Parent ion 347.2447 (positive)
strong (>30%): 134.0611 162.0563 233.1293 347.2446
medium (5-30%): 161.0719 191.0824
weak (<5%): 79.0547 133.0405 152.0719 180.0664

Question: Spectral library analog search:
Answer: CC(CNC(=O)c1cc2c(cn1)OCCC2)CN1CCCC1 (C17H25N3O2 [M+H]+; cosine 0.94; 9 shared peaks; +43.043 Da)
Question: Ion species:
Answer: [M+H]+
Question: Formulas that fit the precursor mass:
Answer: C19H30N4O2 (+1.6 ppm), C16H34N4O2S (-8.2 ppm), C16H31F5N2 (-9.6 ppm); 17 CHNOPSFCl formulas within 10 ppm
Question: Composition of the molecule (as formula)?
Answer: C19H30N4O2
Question: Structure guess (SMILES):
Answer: CCN1CCN(CC(C)CNC(=O)c2cc3c(cn2)OCCC3)CC1
Question: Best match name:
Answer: N-{2-[(4-ethylpiperazin-1-yl)methyl]propyl}-2H,3H,4H-pyrano[2,3-c]pyridine-6-carboxamide
Question: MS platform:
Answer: Bruker timsTOF Pro 2
Question: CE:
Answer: stepped 20/40/60 eV
Question: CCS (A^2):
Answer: 189.4
